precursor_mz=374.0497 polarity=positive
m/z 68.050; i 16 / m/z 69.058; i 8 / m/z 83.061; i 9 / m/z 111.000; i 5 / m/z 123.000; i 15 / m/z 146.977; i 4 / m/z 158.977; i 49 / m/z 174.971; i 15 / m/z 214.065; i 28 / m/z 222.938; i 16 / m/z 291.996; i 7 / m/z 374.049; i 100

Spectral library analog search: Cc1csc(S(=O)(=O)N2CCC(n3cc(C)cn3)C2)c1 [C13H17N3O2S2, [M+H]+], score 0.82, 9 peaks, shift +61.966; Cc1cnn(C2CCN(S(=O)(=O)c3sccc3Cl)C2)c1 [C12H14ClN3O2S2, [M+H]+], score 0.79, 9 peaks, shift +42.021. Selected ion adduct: [M+H]+. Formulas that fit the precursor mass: C14H8F5N5S (+1.0 ppm), C15H17Cl2N3O2S (+1.5 ppm), C9H12F5NO9 (-2.1 ppm), C15H16FNO5S2 (-8.0 ppm), C14H14ClFN3O4P (+8.0 ppm); 158 CHNOPSFCl formulas within 10 ppm. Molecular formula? C15H17Cl2N3O2S. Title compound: 1-[1-(2,6-dichloro-3-methylbenzenesulfonyl)pyrrolidin-3-yl]-4-methyl-1H-pyrazole. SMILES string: Cc1cnn(C2CCN(S(=O)(=O)c3c(Cl)ccc(C)c3Cl)C2)c1. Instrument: Bruker timsTOF Pro 2. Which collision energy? 20/40/60 eV combined. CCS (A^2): 178.3.
